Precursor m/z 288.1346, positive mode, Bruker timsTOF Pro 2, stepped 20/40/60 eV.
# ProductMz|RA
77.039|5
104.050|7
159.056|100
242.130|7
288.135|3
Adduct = [M+H]+
Candidate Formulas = C15H17N3O3 (+1.2 ppm), C8H22N3O6P (+9.4 ppm), C10H23F2N3S2 (-9.8 ppm); 29 CHNOPSFCl formulas within 10 ppm
Formula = C15H17N3O3
Fragments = 242.130 C14H16N3O+, 159.056 C9H7N2O+, 77.039 C6H5+
Diagnostic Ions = 77.039 = phenyl
Rdbe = 9
Smiles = C1CC1CC(NC(=O)c1nn(C)c2ccccc12)C(=O)O
